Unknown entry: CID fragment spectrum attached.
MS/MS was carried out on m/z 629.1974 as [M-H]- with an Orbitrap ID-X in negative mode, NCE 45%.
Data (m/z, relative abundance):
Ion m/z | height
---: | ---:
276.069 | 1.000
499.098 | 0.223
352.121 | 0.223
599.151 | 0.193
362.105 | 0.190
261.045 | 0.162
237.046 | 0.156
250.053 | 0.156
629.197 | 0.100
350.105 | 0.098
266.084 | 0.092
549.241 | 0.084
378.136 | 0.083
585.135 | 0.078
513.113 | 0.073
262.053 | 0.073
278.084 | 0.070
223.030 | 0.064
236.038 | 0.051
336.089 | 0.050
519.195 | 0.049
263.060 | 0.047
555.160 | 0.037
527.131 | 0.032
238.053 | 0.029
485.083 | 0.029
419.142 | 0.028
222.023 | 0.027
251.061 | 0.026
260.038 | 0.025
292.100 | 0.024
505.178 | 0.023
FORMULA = C31H38N2O8S2
RDBE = 14
SMILES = N1(CC)C(=CC=CC2=[N+](CCCCCC(=O)O)c3ccc(S(=O)(=O)O)cc3C2(C)C)C(C)(C)c2cc(S(=O)(=O)[O-])ccc21
